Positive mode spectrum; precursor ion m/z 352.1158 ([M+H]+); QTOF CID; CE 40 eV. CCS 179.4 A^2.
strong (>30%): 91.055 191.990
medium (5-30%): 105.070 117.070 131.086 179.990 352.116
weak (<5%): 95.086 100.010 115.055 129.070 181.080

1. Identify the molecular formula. C16H21N3O2S2
2. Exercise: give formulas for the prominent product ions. 191.990 C4H6N3O2S2+; 131.086 C10H11+; 117.070 C9H9+; 105.070 C8H9+; 91.055 C7H7+
3. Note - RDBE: 8
4. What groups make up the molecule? sulfonamide; benzene ring; piperidine; thiazole
5. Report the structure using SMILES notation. NS(=O)(=O)c1cnc(N2CCCCC2CCc2ccccc2)s1
